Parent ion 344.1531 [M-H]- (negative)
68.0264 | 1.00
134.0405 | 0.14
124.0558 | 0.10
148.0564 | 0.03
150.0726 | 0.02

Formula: C17H20FN5O2
Smiles: Cc1cc(F)ccc1N1CCCC(NC(=O)CCn2cncn2)C1=O
Instrument: Bruker timsTOF Pro 2
Collision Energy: 60 eV
Ccs: 182.4
